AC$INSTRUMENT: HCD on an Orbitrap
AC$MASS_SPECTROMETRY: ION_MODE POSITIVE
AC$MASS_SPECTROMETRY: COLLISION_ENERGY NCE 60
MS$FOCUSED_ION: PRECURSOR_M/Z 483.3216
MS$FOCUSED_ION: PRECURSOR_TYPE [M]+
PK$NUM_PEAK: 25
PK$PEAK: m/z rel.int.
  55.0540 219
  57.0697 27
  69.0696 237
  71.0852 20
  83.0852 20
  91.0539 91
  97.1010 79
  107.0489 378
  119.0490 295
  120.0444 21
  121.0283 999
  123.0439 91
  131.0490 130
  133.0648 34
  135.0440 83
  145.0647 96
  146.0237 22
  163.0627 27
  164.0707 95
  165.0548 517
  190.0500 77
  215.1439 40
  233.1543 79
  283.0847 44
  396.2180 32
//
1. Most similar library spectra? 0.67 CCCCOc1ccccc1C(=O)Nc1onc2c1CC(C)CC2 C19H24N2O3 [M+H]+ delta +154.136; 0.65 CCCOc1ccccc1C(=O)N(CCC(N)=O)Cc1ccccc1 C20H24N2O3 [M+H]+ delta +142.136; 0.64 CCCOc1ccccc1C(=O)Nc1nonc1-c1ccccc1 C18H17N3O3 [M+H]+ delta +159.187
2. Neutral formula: C29H43N2O4+
3. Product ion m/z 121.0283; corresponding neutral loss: C22H38N2O2
4. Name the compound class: Anilides
5. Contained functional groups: ester; amide; quaternary ammonium; benzene ring; long alkyl chain
6. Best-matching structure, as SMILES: CCCCCCCCOc1ccccc1C(=O)Nc1ccc(C(=O)OCC[N+](C)(CC)CC)cc1
7. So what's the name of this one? Otilonium
